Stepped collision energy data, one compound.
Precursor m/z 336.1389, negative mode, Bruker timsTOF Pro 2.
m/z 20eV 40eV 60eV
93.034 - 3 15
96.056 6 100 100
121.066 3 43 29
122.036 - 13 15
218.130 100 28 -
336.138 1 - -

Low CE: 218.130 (C12H16N3O-) most intense. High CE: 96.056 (C4H6N3-) most intense.
Adduct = [M-H]-
Fragments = 218.130 C12H16N3O-, 122.036 C5H4N3O-, 121.066 C8H9O-, 96.056 C4H6N3-, 93.034 C6H5O-
Formula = C16H23N3O3S
Smiles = Cc1cc(NC(=O)CC2=CCCCC2)n(C2CCS(=O)(=O)C2)n1
Name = 2-(cyclohex-1-en-1-yl)-N-[1-(1,1-dioxo-1lambda6-thiolan-3-yl)-3-methyl-1H-pyrazol-5-yl]acetamide
